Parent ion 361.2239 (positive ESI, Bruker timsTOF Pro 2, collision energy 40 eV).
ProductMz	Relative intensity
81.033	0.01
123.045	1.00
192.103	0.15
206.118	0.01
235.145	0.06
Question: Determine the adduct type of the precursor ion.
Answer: [M+H]+
Question: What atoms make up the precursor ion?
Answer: C19H29N4O3+
Question: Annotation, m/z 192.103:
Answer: C11H14NO2+
Question: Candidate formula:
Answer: C19H28N4O3
Question: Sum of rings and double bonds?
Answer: 8
Question: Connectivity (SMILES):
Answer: Cc1cc(C(=O)NC2CCN(Cc3nc(C(C)(C)C)no3)CC2)c(C)o1
